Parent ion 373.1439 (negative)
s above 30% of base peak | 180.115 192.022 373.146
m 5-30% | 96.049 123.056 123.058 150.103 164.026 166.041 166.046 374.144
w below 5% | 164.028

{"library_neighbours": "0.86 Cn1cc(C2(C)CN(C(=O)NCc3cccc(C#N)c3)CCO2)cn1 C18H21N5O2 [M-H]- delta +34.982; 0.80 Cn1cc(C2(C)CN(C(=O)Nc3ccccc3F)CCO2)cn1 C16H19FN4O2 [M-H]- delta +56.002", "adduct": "[M-H]-", "candidate_formulas": "C19H23ClN4O2 (+0.6 ppm), C9H21ClF2N10O2 (+1.7 ppm), C17H22N6O2S (-3.5 ppm); 97 CHNOPSFCl formulas within 10 ppm", "formula": "C19H23ClN4O2", "fragments": "192.022 C10H7ClNO-; 180.115 C9H14N3O-; 150.103 C8H12N3-", "groups": "urea, benzene ring, morpholine, pyrazole, aryl chloride", "smiles": "N1(C(=O)NC2CC2c2ccc(Cl)cc2)CCOC(C)(c2cnn(C)c2)C1", "name": "N-[(1R,2S)-2-(4-chlorophenyl)cyclopropyl]-2-methyl-2-(1-methyl-1H-pyrazol-4-yl)morpholine-4-carboxamide", "instrument": "Bruker timsTOF Pro 2", "collision_energy": "20 eV", "ccs": "192.5"}
